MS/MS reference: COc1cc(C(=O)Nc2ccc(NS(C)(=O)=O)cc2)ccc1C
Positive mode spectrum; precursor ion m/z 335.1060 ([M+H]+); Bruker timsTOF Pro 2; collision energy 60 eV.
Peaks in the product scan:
(91.0542,100%) = C7H7+,
(107.0574,34%),
(121.0652,32%) = C8H9O+,
(77.0384,30%) = C6H5+,
(149.0602,28%) = C9H9O2+,
(106.0412,15%) = C7H6O+,
(105.0335,7%) = C7H5O+,
(65.0387,5%)
Ion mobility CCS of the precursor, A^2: 188.0
